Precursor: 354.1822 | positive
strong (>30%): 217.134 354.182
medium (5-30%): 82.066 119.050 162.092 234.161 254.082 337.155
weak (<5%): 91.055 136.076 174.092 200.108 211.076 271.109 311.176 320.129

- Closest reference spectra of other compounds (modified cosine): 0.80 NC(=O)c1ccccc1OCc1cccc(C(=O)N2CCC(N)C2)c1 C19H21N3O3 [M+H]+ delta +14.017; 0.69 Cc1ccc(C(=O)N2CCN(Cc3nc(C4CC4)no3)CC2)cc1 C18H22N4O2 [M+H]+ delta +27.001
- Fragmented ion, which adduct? [M+H]+
- Candidate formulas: C18H28NO4P (-1.9 ppm), C20H23N3O3 (+2.8 ppm), C10H21F6N7 (-3.8 ppm), C16H29ClFNO4 (-5.6 ppm), C15H23F4N3O2 (+6.5 ppm); 45 CHNOPSFCl formulas within 10 ppm
- Predicted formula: C20H23N3O3
- Main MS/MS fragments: 337.155 C20H21N2O3+, 217.134 C13H17N2O+, 82.066 C5H8N+
- Neutral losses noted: H3N (ammonia) to 337.155
- Which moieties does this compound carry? amide, primary amine, benzene ring, piperidine
- Structure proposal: NC(=O)c1ccccc1OCc1cccc(C(=O)N2CCC(N)CC2)c1
- MS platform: Bruker timsTOF Pro 2
- Energy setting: 20 eV
- CCS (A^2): 178.4
